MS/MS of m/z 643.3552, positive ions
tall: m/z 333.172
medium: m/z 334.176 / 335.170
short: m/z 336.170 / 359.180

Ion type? [2M+Na]+
Suggest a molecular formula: C15H26N4OS
Calculated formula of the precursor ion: C30H52N8NaO2S2+
Q: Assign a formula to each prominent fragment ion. 333.172 C15H26N4NaOS+
Which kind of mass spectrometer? Bruker timsTOF Pro 2
Which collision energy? stepped 20/40/60 eV
CCS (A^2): 260.4
